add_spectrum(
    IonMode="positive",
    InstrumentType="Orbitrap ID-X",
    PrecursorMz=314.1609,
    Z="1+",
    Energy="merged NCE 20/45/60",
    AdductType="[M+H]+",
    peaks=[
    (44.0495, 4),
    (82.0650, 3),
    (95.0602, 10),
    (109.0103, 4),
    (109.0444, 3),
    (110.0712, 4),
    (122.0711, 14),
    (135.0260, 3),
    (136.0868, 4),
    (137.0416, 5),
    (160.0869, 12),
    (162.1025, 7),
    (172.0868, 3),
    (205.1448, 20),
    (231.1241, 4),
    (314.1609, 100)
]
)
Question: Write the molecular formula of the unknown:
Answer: C16H19N5O2
Question: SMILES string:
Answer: Cc1ccc(N2CC3CN(C(=O)c4cc(C)on4)CC3C2)nn1
